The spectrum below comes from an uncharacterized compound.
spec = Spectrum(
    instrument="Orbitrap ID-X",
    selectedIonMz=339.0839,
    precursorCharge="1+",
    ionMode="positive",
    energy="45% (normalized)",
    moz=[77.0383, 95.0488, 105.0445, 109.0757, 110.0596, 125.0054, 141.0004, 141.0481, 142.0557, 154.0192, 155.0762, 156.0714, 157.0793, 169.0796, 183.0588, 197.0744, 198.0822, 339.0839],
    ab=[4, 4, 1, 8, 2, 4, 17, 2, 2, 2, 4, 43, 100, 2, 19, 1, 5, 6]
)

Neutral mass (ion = [M+H]+): 339.0839 - 1.0073 = 338.0766 Da.
Accurate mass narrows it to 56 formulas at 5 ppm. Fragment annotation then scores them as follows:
C12H19FN2O4S2 -1.2 ppm, 100%
C10H13F3N6O2S -1.9 ppm, 100%
C15H18N2O3S2 +2.2 ppm, 100%
C11H17F2N4O2PS -3.4 ppm, 100%
Rather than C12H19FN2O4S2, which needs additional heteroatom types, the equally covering C15H18N2O3S2 is selected (+2.2 ppm, RDBE 8).
Fragment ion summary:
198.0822 C9H14N2OS+, loss of C6H5O2S
183.0588 C8H11N2OS+, loss of C7H8O2S
157.0793 C7H13N2S+, loss of C8H6O3S
156.0714 C7H12N2S+, loss of C8H7O3S
141.0004 C6H5O2S+, loss of C9H14N2OS
125.0054 C6H5OS+, loss of C9H14N2O2S
77.0383 C6H5+, loss of C9H14N2O3S2; phenyl
Result: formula C15H18N2O3S2, SMILES CC(C)(C)c1csc(NC(=O)CS(=O)(=O)c2ccccc2)n1
